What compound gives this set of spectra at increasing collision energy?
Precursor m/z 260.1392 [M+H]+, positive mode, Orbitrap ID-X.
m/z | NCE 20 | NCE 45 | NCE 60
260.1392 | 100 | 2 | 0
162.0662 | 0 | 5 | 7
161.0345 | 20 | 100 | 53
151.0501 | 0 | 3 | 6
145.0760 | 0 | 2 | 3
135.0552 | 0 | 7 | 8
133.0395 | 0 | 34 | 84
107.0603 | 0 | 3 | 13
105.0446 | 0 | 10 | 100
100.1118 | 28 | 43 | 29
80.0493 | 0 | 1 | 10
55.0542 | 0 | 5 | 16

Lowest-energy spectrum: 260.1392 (C14H18N3O2+) on top. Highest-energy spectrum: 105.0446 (C6H5N2+) on top.
{"fragments": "161.0345 C8H5N2O2+, 133.0395 C7H5N2O+, 107.0603 C6H7N2+, 105.0446 C6H5N2+, 100.1118 C6H14N+, 55.0542 C4H7+", "formula": "C14H17N3O2", "smiles": "N1C(=O)Cc2c(C(=O)N3CCCCCC3)ccnc21", "name": "4-(azepane-1-carbonyl)-1H,2H,3H-pyrrolo[2,3-b]pyridin-2-one"}
